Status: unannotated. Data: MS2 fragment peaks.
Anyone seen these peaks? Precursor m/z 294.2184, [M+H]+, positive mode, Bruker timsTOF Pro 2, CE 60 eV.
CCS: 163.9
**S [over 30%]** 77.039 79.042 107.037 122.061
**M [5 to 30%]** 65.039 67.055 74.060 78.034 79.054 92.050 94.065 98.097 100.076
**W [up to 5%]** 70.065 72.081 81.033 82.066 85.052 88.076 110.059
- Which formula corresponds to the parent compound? C16H27N3O2
- Enter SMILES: COc1cccc(CNCC2CN(CC(C)C)CCO2)n1
